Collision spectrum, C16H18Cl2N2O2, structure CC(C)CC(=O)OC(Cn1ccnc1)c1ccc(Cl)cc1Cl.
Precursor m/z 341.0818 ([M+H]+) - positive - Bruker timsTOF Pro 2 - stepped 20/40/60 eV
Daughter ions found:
69.045;13% "C3H5N2+"
85.065;100% "C5H9O+"
136.008;17% "C8H5Cl+"
170.977;13% "C8H5Cl2+"
203.038;11% "C11H8ClN2+"
239.014;20% "C11H9Cl2N2+"
273.045;58% "C13H15Cl2O2+"
341.082;100% "C16H19Cl2N2O2+"
CCS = 182.0
